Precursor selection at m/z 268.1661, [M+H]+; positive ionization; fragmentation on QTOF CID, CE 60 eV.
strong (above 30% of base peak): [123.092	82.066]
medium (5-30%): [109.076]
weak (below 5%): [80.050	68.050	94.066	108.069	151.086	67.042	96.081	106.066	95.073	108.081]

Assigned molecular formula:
C13H21N3O3
Top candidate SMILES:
COCC1(O)CN(C(=O)Cc2c(C)nn(C)c2C)C1
